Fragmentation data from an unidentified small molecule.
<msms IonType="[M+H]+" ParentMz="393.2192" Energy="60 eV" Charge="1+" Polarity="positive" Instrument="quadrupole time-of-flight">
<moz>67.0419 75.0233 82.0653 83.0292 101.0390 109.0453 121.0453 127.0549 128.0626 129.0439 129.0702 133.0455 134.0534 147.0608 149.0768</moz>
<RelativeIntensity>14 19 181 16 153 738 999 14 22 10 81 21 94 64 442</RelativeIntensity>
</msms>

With [M+H]+ as the ion type, we get M = 393.2192 - 1.0073 = 392.2119.
formula_candidates=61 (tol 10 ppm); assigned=C21H29FN2O4; error=+2.0 ppm; rdbe=8
Candidate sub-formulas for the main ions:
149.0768 C10H10F+, loss of C11H20N2O4
121.0453 C8H6F+, loss of C13H24N2O4
109.0453 C7H6F+, loss of C14H24N2O4; fluorobenzyl
101.0390 C8H5+, loss of C13H25FN2O4
82.0653 C5H8N+, loss of C16H22FNO4
Explained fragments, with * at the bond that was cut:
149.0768 *C1(c2ccc(F)cc2)CCC1
The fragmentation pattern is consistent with CC(C)C(O)C(=O)NCC1(O)CCN(C(=O)C2(c3ccc(F)cc3)CCC2)C1, formula C21H29FN2O4.
